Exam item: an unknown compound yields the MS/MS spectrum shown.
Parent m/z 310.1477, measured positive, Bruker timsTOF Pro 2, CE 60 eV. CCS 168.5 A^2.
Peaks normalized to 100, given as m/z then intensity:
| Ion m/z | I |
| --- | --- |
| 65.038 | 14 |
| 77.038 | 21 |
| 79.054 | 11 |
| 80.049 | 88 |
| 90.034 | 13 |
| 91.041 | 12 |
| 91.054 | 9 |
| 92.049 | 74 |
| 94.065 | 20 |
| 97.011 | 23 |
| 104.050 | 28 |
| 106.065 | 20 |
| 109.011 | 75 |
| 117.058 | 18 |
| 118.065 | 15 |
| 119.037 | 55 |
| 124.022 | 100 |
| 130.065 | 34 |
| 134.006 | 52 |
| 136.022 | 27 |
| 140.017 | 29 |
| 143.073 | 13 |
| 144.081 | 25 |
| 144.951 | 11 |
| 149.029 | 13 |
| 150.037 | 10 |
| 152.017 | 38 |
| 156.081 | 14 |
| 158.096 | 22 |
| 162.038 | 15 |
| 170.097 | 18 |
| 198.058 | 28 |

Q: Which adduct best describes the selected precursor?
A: [M+H]+
Q: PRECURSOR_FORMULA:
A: C16H24NO3S+
Q: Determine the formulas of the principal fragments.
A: 124.022 C6H6NS+; 109.011 C6H5S+; 80.049 C5H6N+
Q: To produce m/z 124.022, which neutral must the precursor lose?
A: C10H18O3
Q: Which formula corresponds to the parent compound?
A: C16H23NO3S
Q: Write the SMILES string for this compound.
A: CCS(=O)(=O)c1ccccc1N1CCC2OCCCC2C1
